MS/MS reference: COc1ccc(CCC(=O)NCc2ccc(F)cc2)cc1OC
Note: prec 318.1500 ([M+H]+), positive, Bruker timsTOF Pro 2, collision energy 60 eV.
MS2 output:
83.0296,20% 89.0391,3% 91.0548,3% 106.0414,3% 107.0496,19% 109.0454,100% 135.0454,5% 151.0764,14%
